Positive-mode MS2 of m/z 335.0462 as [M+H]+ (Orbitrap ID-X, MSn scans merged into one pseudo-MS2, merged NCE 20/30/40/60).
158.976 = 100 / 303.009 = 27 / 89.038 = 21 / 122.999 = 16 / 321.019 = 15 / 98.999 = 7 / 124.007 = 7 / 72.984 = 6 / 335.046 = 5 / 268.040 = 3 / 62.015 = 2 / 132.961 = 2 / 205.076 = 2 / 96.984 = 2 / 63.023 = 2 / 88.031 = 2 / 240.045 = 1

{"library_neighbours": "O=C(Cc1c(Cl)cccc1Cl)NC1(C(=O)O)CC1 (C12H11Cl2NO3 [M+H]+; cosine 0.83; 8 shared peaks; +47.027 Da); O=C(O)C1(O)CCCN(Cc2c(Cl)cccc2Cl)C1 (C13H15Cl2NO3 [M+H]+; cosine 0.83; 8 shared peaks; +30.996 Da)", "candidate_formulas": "C15H12Cl2N4O (+0.3 ppm), C11H21ClFO2PS2 (-1.2 ppm), C20H11ClO3 (-2.2 ppm), C9H16ClFN2O6S (-3.7 ppm); 58 CHNOPSFCl formulas within 5 ppm", "formula": "C15H12Cl2N4O", "class": "Indazoles", "smiles": "NNC(=O)c1nn(Cc2ccc(Cl)cc2Cl)c2ccccc12", "name": "Adjudin"}
